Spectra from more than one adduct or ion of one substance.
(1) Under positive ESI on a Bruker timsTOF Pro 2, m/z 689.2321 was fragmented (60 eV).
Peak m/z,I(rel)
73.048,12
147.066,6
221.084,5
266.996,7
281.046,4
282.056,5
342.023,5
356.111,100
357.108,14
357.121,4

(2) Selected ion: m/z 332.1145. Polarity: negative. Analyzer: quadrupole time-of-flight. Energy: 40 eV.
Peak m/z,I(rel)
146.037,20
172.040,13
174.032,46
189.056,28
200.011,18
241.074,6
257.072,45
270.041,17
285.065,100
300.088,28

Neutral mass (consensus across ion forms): 333.1214 from 689.2321 as [2M+Na]+; 333.1218 from 332.1145 as [M-H]-
FORMULA	C17H19NO6
FRAGMENTS	from the [2M+Na]+ precursor, 356.111 C17H19NNaO6+
SMILES	COC(=O)C(C)(C)NC(=O)Cc1cc(=O)oc2cc(OC)ccc12
NAME	methyl 2-[2-(7-methoxy-2-oxo-2H-chromen-4-yl)acetamido]-2-methylpropanoate
